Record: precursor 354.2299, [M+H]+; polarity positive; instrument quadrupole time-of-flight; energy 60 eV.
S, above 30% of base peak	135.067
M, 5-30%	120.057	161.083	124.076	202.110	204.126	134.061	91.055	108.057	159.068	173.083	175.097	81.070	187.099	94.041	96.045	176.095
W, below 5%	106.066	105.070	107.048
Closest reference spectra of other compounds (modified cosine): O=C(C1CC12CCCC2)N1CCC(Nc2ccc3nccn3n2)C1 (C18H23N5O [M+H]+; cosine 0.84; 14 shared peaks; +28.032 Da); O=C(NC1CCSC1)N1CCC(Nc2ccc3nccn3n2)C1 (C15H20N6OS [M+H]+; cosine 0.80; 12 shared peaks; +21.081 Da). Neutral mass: 353.2216. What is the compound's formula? C20H27N5O. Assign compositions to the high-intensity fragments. 161.083 C8H9N4+; 135.067 C6H7N4+; 120.057 C6H6N3+. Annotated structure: O=C(C1CC1C1CCCCC1)N1CCC(Nc2ccc3nccn3n2)C1.
